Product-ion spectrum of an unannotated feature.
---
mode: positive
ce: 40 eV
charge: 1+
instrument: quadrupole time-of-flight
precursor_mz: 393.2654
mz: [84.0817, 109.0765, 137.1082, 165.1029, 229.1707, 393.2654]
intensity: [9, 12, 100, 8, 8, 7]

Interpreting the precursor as [M+H]+ gives M = 393.2654 - 1.0073, i.e. 392.2581 Da.
Formula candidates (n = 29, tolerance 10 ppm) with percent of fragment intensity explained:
C24H32N4O +1.3 ppm, 94%
C21H33FN4O2 -1.6 ppm, 94%
C14H30F2N10O +2.3 ppm, 94%
C22H37N2O2P -2.9 ppm, 94%
C23H37ClN2O -3.4 ppm, 94%
Result: C24H32N4O (+1.3 ppm, RDBE 11). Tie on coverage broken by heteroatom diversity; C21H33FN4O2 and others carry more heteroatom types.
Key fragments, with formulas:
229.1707 C15H21N2+, loss of C9H12N2O
165.1029 C9H13N2O+, loss of C15H20N2
137.1082 C8H13N2+, loss of C16H20N2O
109.0765 C6H9N2+, loss of C18H24N2O
84.0817 C5H10N+, loss of C19H23N3O; tetrahydropyridinium (piperidine type)
For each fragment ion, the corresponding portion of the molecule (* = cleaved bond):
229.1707 *N1CCC(c2c[nH]c3c(CC)cccc23)CC1
165.1029 *C(=O)Cc1c(C)nn(CC)c1C
137.1082 *Cc1c(C)nn(CC)c1C
84.0817 *C1CCN(*)CC1
Final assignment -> 1-[4-(7-ethyl-1H-indol-3-yl)piperidin-1-yl]-2-(1-ethyl-3,5-dimethyl-1H-pyrazol-4-yl)ethan-1-one, C24H32N4O, CCc1cccc2c(C3CCN(C(=O)Cc4c(C)nn(CC)c4C)CC3)c[nH]c12
